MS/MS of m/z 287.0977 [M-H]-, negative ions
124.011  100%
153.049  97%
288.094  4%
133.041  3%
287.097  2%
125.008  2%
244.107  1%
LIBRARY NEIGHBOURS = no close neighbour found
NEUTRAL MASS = 288.1045
FORMULA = C14H16N4OS
GROUPS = urea, thioether, pyridine
SMILES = C(C)Sc1ccc(NC(=O)NCc2ccncc2)cn1
INSTRUMENT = Bruker timsTOF Pro 2
COLLISION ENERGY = 20 eV
CCS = 174.6
